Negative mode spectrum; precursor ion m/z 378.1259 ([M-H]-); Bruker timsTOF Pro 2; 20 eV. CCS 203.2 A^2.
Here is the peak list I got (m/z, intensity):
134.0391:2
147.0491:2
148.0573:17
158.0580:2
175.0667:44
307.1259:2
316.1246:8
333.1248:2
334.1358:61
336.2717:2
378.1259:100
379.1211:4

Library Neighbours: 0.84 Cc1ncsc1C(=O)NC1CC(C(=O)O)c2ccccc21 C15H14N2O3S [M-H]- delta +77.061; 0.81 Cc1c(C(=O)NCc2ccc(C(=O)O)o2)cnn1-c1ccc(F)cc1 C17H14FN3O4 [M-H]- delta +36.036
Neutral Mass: 379.1332
Formula: C21H18FN3O3
Fragments: 334.1358 C20H17FN3O-, 316.1246 C20H15FN3-, 175.0667 C10H8FN2-
Groups: carboxylic acid, amide, benzene ring, pyrazole, aryl fluoride
Smiles: Cc1cc(F)ccc1-n1ccc(C(=O)N2Cc3ccccc3CC2C(=O)O)n1
Name: 2-[1-(4-fluoro-2-methylphenyl)-1H-pyrazole-3-carbonyl]-1,2,3,4-tetrahydroisoquinoline-3-carboxylic acid
